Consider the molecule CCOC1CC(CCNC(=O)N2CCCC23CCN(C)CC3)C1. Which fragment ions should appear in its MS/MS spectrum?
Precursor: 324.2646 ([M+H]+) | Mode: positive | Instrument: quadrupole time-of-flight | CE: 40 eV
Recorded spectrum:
70.066 = 3 C4H8N+; 81.070 = 3 C6H9+; 84.081 = 3 C5H10N+; 95.086 = 29 C7H11+; 98.097 = 4 C6H12N+; 110.096 = 3 C7H12N+; 112.112 = 33 C7H14N+; 124.112 = 6 C8H14N+; 138.128 = 25 C9H16N+; 153.103 = 3 C8H13N2O+; 153.139 = 2 C9H17N2+; 155.155 = 100 C9H19N2+; 181.134 = 17 C10H17N2O+
